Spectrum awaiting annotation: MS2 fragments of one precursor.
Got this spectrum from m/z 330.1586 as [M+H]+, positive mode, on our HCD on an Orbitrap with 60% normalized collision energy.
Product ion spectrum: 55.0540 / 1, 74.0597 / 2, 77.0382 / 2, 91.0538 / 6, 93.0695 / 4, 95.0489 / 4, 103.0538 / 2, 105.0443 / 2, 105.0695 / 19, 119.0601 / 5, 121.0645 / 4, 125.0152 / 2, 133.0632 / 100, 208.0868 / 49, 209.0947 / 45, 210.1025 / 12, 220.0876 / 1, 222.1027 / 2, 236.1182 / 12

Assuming [M+H]+, what neutral mass results? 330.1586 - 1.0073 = 329.1513 Da.
5 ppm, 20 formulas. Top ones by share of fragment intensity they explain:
C13H23N5O3S -2.5 ppm, 99%
C11H17F2N9O -3.3 ppm, 99%
C21H19N3O -4.5 ppm, 99%
Coverage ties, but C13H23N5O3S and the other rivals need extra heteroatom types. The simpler C21H19N3O is right (-4.5 ppm; RDBE 14).
Given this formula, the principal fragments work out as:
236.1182 C15H14N3+, loss of C6H6O
210.1025 C13H12N3+, loss of C8H8O
209.0947 C13H11N3+, loss of C8H9O
208.0868 C13H10N3+, loss of C8H10O
133.0632 C7H7N3+, loss of C14H13O
105.0695 C8H9+, loss of C13H11N3O
91.0538 C7H7+, loss of C14H13N3O
Annotated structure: N-[1-(2-phenoxyethyl)-1H-benzimidazol-2-yl]-N-phenylamine (C21H19N3O), c1ccc(Nc2nc3ccccc3n2CCOc2ccccc2)cc1
